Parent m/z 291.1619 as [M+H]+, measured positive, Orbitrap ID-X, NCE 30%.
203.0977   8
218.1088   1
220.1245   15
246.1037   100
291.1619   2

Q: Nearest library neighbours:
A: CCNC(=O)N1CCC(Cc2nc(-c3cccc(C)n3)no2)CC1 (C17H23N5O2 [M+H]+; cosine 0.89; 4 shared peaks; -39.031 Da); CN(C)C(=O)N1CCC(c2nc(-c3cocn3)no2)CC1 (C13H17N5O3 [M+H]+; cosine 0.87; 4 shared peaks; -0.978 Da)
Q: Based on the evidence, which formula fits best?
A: C15H19FN4O
Q: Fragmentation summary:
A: 246.1037 C13H13FN3O+, 220.1245 C12H15FN3+, 203.0977 C12H12FN2+
Q: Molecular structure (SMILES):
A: CCNC(=O)N1CCC(c2nc3c(F)cccc3[nH]2)CC1
